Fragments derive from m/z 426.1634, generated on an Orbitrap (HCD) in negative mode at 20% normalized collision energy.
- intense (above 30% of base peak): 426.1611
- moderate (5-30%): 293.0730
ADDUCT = [M-H]-
FORMULA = C23H23F2N3O3
FRAGMENTS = 293.0730 C17H10FN2O2-
SMILES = CC(=O)Nc1ccc2c(c1)CN(C(=O)c1c(F)cccc1F)C(C(=O)N1CCCC1)C2
NAME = N-[2-(2,6-DIFLUOROBENZOYL)-3-(PYRROLIDINE-1-CARBONYL)-1,2,3,4-TETRAHYDROISOQUINOLIN-7-YL]ACETAMIDE
